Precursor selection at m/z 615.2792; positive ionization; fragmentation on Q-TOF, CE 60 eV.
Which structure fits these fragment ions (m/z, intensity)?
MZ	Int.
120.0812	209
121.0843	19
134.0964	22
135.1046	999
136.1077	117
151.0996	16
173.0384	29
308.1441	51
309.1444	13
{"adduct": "[2M+H]+", "formula": "C15H21N3O2S", "rdbe": "7", "smiles": "c1(CC)cccc(C)c1NS(=O)(=O)c1cn(C(C)C)cn1"}
